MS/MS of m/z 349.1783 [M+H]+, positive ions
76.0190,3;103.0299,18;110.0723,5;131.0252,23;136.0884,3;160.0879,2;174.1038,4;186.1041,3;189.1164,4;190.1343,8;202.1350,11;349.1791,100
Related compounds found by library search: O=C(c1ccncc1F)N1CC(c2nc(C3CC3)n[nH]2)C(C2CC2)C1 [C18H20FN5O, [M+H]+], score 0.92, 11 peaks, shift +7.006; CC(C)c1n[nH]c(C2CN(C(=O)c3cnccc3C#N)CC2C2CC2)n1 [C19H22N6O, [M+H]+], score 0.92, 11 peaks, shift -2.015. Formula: C19H20N6O. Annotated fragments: 202.1350 C12H16N3+; 190.1343 C11H16N3+; 131.0252 C7H3N2O+; 110.0723 C5H8N3+; 103.0299 C6H3N2+. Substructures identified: amide, nitrile, pyridine, pyrrolidine. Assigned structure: C(=O)(c1cnccc1C#N)N1CC(c2nc(C3CC3)n[nH]2)C(C2CC2)C1. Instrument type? Bruker timsTOF Pro 2. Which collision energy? stepped 20/40/60 eV.
